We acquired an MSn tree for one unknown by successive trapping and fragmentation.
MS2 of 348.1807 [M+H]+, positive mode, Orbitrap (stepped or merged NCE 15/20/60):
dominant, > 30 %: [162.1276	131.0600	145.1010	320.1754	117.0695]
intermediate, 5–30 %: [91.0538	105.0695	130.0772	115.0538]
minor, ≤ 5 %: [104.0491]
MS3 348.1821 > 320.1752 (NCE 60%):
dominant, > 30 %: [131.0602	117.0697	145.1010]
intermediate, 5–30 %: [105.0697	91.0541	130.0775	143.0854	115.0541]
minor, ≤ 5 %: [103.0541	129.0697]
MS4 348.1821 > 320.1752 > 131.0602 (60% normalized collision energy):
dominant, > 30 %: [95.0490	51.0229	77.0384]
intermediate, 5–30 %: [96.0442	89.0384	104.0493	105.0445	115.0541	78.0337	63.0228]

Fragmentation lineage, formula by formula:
C20H22N5O+ -(N2)-> C20H22N3O+
Q: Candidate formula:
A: C20H21N5O
Q: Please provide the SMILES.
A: CCC1c2ccccc2CCN1C(=O)Cc1ccc(-n2cnnn2)cc1
